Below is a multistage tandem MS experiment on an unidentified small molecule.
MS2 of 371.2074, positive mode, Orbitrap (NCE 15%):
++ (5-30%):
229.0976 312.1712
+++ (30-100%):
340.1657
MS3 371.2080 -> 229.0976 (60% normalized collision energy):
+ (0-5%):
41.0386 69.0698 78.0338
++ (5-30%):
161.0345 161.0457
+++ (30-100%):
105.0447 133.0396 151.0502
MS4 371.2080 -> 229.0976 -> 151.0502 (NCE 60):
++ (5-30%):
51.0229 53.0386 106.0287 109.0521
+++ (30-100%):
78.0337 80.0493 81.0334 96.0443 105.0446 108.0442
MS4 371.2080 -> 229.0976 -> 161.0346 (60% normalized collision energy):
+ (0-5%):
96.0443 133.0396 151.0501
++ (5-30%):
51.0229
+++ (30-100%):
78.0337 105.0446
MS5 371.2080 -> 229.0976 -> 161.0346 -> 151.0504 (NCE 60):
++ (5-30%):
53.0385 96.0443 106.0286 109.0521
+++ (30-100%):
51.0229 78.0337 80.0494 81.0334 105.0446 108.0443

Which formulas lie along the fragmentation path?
C20H27N4O3+ -(C7H14N2O)-> C13H13N2O2+ -(C6H6)-> C7H7N2O2+
C20H27N4O3+ -(C7H14N2O)-> C13H13N2O2+ -(C5H8)-> C8H5N2O2+
Question: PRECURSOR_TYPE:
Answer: [M+H]+
Question: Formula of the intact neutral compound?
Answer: C20H26N4O3
Question: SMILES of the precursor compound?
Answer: CNC(=O)C1CCCCN1C(=O)c1ccc2c(c1)[nH]c(=O)n2C1CCCC1
